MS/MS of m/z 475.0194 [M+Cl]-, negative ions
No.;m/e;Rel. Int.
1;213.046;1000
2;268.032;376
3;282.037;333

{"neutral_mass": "440.0499", "formula": "C18H12ClF3N4O4", "precursor_ion": "C18H12Cl2F3N4O4-", "class": "Organoheterocyclic compounds > Quinolines and derivatives > Quinoline carboxylic acids", "smiles": "Nc1nc(-n2cc(C(=O)O)c(=O)c3cc(F)c(N4CC(O)C4)c(Cl)c32)c(F)cc1F", "name": "Delafloxacin", "instrument": "Orbitrap ID-X", "collision_energy": "60% (normalized)"}
